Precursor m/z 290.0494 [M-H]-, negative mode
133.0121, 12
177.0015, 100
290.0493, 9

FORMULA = C14H13NO4S
FRAGMENTS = 133.0121 C8H5S-
GROUPS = carboxylic acid; amide; benzene ring; morpholine; thiophene
SMILES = O=C(O)C1COCCN1C(=O)c1ccc2sccc2c1
INSTRUMENT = Bruker timsTOF Pro 2
COLLISION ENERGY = 20 eV
CCS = 168.9
